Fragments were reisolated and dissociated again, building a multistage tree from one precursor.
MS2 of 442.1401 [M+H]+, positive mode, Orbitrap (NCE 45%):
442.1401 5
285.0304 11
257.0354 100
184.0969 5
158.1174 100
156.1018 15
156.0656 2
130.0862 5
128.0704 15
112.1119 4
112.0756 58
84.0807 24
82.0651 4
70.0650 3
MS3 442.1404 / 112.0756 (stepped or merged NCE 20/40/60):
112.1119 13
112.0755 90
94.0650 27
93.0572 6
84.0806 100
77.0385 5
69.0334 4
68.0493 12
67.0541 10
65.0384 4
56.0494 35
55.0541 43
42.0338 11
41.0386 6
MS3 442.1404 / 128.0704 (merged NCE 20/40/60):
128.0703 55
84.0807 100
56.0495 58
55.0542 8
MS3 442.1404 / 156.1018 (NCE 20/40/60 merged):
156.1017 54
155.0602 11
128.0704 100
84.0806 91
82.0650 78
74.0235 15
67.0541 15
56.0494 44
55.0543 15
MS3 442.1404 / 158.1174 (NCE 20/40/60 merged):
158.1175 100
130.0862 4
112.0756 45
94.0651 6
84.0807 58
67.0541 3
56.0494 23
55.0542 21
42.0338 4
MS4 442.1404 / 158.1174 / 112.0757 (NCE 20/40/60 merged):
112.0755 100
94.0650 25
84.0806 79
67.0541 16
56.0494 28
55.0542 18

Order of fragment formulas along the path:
C20H23F3N3O3S+, minus C14H13F3N2O2S gives C6H10NO+
C20H23F3N3O3S+, minus C14H13F3N2OS gives C6H10NO2+
C20H23F3N3O3S+, minus C12H9F3N2OS gives C8H14NO2+
C20H23F3N3O3S+, minus C12H7F3N2OS gives C8H16NO2+, minus C2H6O gives C6H10NO+
- Formula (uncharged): C20H22F3N3O3S
- Structure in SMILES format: c1sc(Nc2cccc(C(F)(F)F)c2)nc1CC(=O)N1CCC(C(=O)OCC)CC1
